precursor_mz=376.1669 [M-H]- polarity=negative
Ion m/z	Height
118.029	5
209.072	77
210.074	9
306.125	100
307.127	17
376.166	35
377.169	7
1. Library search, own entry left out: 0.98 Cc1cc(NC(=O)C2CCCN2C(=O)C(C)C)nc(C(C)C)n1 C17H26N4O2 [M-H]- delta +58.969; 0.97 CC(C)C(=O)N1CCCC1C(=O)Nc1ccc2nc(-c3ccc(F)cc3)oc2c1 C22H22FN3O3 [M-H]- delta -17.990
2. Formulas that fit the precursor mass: C22H23N3O3 (+0.6 ppm), C12H21F6N7 (-5.5 ppm), C15H31F3NO2PS (-6.2 ppm), C18H29ClFNO4 (-7.3 ppm), C17H29F2N3S2 (-7.7 ppm); 71 CHNOPSFCl formulas within 10 ppm
3. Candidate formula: C22H23N3O3
4. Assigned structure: CCCC(=O)N1CCCC1C(=O)Nc1ccc(-c2nc3ccccc3o2)cc1
5. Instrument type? Bruker timsTOF Pro 2
6. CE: stepped 20/40/60 eV
7. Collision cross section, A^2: 225.5
